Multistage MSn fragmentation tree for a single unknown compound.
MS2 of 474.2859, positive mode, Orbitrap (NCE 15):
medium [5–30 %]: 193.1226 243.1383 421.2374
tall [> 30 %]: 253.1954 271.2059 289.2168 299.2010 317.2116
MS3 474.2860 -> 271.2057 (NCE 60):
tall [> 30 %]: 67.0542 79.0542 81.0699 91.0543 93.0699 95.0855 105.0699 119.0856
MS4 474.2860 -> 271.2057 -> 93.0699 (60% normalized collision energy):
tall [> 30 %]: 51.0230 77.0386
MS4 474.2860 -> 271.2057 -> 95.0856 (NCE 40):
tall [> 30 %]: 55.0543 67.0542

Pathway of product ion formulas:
C27H40NO6+ -(C8H13NO5)-> C19H27O+ -(C12H18O)-> C7H9+
C27H40NO6+ -(C8H13NO5)-> C19H27O+ -(C12H16O)-> C7H11+
Adduct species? [M+NH4]+. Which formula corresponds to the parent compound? C27H36O6. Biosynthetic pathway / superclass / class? Terpenoids > Diterpenoids > Labdane diterpenoids. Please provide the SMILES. C=C1C(O)C(OC(=O)c2ccccc2)C2C(C)(C(=O)O)CCCC2(C)C1CCC(C)=CCO.
